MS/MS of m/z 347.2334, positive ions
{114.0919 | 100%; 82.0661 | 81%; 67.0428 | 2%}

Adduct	[M+H]+
Candidate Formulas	C20H30N2O3 (+1.4 ppm), C10H28F2N8O3 (+2.5 ppm), C18H35O4P (-3.4 ppm), C15H31ClN6O (+3.9 ppm), C18H29F3N2O (+8.4 ppm); 19 CHNOPSFCl formulas within 10 ppm
Formula	C20H30N2O3
Fragments	114.0919 C6H12NO+, 82.0661 C5H8N+
Groups	amide, alcohol, methoxy, tertiary amine, benzene ring, piperidine, pyrrolidine
Smiles	COC1CC(C(=O)N2CCC(O)(Cc3cccc(C)c3)CC2)N(C)C1
Instrument	Bruker timsTOF Pro 2
Collision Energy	40 eV
Ccs	189.3
